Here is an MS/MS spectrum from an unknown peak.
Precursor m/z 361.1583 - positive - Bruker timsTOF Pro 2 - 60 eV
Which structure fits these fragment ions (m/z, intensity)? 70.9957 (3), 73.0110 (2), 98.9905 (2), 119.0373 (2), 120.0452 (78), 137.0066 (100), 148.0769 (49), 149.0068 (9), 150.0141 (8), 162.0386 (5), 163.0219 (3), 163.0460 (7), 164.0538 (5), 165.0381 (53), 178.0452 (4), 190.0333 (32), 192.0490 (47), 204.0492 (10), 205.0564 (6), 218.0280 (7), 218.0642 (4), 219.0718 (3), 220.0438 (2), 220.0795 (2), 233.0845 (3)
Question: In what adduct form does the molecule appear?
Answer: [M+H]+
Question: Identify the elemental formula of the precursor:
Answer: C19H25N2O3S+
Question: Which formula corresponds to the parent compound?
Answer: C19H24N2O3S
Question: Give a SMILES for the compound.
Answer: CCOc1ccc(-c2nc(C)c(C(=O)N(C)CC(O)C3CC3)s2)cc1
Question: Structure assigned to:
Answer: N-(2-cyclopropyl-2-hydroxyethyl)-2-(4-ethoxyphenyl)-N,4-dimethyl-1,3-thiazole-5-carboxamide
